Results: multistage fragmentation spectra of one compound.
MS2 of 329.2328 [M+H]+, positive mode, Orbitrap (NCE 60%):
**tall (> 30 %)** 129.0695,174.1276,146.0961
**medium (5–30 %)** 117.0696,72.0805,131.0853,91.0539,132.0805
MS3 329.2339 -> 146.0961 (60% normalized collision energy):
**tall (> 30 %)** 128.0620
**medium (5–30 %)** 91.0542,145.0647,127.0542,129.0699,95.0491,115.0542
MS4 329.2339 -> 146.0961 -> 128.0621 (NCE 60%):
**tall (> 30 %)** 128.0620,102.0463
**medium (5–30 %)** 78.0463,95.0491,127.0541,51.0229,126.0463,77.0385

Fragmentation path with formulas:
C19H29N4O+ -(C9H17N3O)-> C10H12N+ -(H4N)-> C10H8+
Q: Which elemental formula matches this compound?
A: C19H28N4O
Q: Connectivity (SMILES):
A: CC(c1nc(C(C)(C)C)no1)N1CC(CN)C(c2ccccc2)C1
